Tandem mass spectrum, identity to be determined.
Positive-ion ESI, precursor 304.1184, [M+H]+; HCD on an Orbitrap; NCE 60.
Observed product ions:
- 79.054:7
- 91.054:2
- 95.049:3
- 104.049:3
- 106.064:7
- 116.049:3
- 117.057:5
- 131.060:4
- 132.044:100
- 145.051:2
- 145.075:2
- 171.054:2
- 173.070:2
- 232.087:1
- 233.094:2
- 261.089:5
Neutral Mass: 303.1120
Formula: C17H13N5O
Rdbe: 14
Smiles: Cc1ccc(-n2nnnc2-c2c[nH]c3ccccc3c2=O)cc1
